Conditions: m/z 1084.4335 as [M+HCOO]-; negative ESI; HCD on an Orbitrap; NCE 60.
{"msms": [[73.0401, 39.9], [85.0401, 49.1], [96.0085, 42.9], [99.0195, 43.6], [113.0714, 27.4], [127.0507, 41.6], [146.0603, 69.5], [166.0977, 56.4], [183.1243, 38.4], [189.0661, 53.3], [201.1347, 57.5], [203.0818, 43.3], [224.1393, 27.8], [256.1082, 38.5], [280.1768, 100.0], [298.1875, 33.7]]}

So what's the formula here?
C46H65N13O11S2
So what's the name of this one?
Felypressin
Canonical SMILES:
NCCCCC(NC(=O)C1CCCN1C(=O)C1CSSCC(N)C(=O)NC(Cc2ccccc2)C(=O)NC(Cc2ccccc2)C(=O)NC(CCC(N)=O)C(=O)NC(CC(N)=O)C(=O)N1)C(=O)NCC(N)=O
